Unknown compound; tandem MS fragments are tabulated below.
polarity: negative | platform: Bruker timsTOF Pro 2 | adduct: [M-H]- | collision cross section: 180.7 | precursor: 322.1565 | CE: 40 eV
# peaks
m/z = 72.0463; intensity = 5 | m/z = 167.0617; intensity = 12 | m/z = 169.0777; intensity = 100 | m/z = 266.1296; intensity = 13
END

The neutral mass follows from [M-H]- as 322.1565 + 1.0073 = 323.1638 Da.
Within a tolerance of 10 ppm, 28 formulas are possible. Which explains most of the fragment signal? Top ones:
C19H21N3O2 +1.2 ppm, 100%
C9H19F2N9O2 +2.5 ppm, 100%
C17H26NO3P -3.9 ppm, 100%
C18H26ClNO2 -4.4 ppm, 100%
Result: C19H21N3O2 (+1.2 ppm, RDBE 11). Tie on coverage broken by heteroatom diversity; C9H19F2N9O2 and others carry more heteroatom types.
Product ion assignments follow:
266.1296 C16H16N3O-, loss of C3H4O
169.0777 C11H9N2-, loss of C8H11NO2
167.0617 C11H7N2-, loss of C8H13NO2
72.0463 C3H6NO-, loss of C16H14N2O
For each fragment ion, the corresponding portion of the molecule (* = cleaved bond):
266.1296 *N1CCC(C(=O)Nc2ncccc2-c2ccccc2)C1
169.0777 *Nc1ncccc1-c1ccccc1
167.0617 *Nc1ncccc1-c1ccccc1
72.0463 *N(*)C(=O)CC
Spectrum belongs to N-(3-phenylpyridin-2-yl)-1-propanoylpyrrolidine-3-carboxamide (C19H21N3O2); structure given as CCC(=O)N1CCC(C(=O)Nc2ncccc2-c2ccccc2)C1.
